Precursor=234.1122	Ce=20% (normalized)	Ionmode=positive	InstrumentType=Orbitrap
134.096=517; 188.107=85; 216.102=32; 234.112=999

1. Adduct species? [M+H]+
2. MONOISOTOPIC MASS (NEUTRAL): 233.1052
3. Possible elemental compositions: C11H17F2NS (-0.2 ppm), C13H15NO3 (-1.2 ppm), C8H16ClN5O (+2.5 ppm), C6H15N7OS (-4.1 ppm), C8H15F4NO2 (+4.4 ppm); 6 CHNOPSFCl formulas within 5 ppm
4. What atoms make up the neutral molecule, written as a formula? C13H15NO3
5. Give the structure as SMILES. Cc1ccc(N2CC(C(=O)O)CC2=O)cc1C
